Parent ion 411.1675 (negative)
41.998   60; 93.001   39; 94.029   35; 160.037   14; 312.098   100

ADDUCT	[M-H]-
CANDIDATE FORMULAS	C20H32Cl2F2O2 (+0.1 ppm), C21H24N4O5 (+0.3 ppm), C17H29FO10 (+0.7 ppm), C11H25FN10O4S (-4.2 ppm); 65 CHNOPSFCl formulas within 5 ppm
FORMULA	C21H24N4O5
FRAGMENTS	312.098 C16H14N3O4-, 41.998 CNO-
SMILES	c1cc(-c2noc(-c3cccn(CC(=O)NC(C)CC)c3=O)n2)cc(OC)c1OC
NAME	N-(BUTAN-2-YL)-2-{3-[3-(3,4-DIMETHOXYPHENYL)-1,2,4-OXADIAZOL-5-YL]-2-OXO-1,2-DIHYDROPYRIDIN-1-YL}ACETAMIDE
INSTRUMENT	Orbitrap ID-X
COLLISION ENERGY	NCE 30%
